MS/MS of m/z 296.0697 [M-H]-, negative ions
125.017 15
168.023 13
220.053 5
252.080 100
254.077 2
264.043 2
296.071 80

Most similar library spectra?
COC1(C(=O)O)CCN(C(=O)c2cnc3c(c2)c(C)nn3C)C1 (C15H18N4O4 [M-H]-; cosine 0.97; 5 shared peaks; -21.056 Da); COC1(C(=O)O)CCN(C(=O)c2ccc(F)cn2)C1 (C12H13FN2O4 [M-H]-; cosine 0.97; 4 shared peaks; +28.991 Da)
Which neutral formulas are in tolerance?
C14H16ClNO4 (+0.6 ppm), C7H16ClN7O2S (-1.7 ppm), C8H8F5N7 (+2.8 ppm), C7H13ClFN7O3 (+5.8 ppm), C11H13FN5O2P (-7.1 ppm); 43 CHNOPSFCl formulas within 10 ppm
Predicted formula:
C14H16ClNO4
State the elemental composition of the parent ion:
C14H15ClNO4-
Which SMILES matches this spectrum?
COC1(C(=O)O)CCN(C(=O)c2cccc(Cl)c2C)C1
What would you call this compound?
1-(3-chloro-2-methylbenzoyl)-3-methoxypyrrolidine-3-carboxylic acid
Instrument:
Bruker timsTOF Pro 2
Which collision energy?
20/40 eV combined
CCS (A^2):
170.1
